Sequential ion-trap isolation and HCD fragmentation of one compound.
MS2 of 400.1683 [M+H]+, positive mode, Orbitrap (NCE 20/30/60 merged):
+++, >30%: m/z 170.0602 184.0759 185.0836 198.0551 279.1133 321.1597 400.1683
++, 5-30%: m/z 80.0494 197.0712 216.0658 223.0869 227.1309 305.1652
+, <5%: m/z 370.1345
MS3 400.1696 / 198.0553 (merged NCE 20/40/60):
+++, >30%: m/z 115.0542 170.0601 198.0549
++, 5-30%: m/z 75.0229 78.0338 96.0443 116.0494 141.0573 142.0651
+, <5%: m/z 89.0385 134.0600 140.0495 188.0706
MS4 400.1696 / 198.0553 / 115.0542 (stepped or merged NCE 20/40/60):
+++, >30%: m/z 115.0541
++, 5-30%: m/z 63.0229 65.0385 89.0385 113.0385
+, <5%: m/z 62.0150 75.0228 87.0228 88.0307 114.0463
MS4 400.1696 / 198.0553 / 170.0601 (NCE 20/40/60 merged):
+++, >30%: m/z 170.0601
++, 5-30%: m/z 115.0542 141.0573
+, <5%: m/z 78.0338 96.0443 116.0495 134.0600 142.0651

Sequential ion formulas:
C21H26N3O3S+, minus C9H18N2OS gives C12H8NO2+, minus CO gives C11H8NO+
FORMULA	C21H25N3O3S
SMILES	CN=S1(=O)CCCC2(CCCN2C(=O)c2cccc(Oc3ccccn3)c2)C1
